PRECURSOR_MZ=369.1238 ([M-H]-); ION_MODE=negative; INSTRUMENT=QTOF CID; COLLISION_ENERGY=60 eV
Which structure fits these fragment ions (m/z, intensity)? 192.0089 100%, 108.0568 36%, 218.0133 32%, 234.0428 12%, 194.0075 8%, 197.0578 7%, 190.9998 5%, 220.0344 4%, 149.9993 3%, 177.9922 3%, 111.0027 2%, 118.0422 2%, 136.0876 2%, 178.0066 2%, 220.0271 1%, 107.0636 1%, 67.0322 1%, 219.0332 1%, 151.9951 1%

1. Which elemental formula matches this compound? C18H19ClN6O
2. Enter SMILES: Cc1nccc(N2CCN(Cc3nc4ccc(Cl)cc4c(=O)[nH]3)CC2)n1
